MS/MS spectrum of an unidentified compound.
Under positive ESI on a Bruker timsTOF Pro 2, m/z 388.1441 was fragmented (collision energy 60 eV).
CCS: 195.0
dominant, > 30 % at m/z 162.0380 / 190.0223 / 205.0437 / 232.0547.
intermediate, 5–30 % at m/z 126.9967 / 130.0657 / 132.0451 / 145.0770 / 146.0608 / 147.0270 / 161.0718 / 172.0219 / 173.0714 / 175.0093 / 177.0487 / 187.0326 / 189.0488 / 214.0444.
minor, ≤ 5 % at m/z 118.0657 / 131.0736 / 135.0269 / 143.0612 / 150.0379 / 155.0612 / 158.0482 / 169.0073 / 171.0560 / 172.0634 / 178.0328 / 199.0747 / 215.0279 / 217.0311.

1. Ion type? [M+H]+
2. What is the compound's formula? C18H21N5O3S
3. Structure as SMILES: C1CCC(C(N)=O)N1Cc1cccc(NC(=O)c2csc(NC(C)=O)n2)c1
4. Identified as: N-{3-[(2-carbamoylpyrrolidin-1-yl)methyl]phenyl}-2-acetamido-1,3-thiazole-4-carboxamide
